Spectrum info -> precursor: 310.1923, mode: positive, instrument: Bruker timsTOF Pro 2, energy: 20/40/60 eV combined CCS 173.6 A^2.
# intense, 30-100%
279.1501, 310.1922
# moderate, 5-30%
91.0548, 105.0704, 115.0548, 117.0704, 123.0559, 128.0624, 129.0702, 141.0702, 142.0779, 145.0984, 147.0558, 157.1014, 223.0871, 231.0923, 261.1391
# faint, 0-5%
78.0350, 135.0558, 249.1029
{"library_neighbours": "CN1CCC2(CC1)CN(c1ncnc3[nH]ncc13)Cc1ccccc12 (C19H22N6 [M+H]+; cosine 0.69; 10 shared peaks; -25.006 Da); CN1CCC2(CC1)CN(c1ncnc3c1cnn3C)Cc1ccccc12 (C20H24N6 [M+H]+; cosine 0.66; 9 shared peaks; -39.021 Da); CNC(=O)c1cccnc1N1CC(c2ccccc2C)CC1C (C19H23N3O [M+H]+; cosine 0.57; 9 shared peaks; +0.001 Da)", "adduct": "[M+H]+", "neutral_mass": "309.1841", "formula": "C19H23N3O", "fragments": "279.1501 C18H19N2O+, 142.0779 C11H10+, 129.0702 C10H9+, 123.0559 C6H7N2O+, 117.0704 C9H9+", "smiles": "CNC(=O)c1cccnc1N1CCc2ccccc2C(C)(C)C1", "name": "2-(1,1-dimethyl-2,3,4,5-tetrahydro-1H-3-benzazepin-3-yl)-N-methylpyridine-3-carboxamide"}
